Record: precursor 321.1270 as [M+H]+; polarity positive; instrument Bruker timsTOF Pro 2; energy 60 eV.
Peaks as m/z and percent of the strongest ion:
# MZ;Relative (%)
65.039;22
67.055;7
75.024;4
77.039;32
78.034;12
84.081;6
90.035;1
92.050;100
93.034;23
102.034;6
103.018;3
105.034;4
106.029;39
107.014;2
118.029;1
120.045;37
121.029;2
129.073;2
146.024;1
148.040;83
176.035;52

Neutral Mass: 320.1195
Precursor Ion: C16H21N2O3S+
Fragments: 176.035 C9H6NO3+, 148.040 C8H6NO2+, 92.050 C6H6N+
Diagnostic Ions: 77.039 = phenyl
Formula: C16H20N2O3S
Rdbe: 8
Groups: amide; lactam; thioether; benzene ring
Smiles: CCSC1CCCC1NC(=O)c1cccc2c1NC(=O)CO2
